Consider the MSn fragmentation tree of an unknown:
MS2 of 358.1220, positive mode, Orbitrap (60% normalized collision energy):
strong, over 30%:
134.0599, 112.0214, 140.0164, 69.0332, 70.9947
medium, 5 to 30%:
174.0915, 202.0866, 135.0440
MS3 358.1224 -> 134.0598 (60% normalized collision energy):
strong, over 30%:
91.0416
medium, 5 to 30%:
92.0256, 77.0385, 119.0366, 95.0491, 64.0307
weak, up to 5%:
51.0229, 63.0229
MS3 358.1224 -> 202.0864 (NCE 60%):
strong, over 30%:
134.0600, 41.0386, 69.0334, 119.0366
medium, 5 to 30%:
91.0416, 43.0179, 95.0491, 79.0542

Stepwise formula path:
C18H20N3O3S+ -(C10H12N2O2S)-> C8H8NO+
C18H20N3O3S+ -(C6H8N2OS)-> C12H12NO2+
1. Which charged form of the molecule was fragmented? [M+H]+
2. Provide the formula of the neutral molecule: C18H19N3O3S
3. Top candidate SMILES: COc1ccc(-c2nc(CCNC(=O)c3sc(C)nc3C)co2)cc1
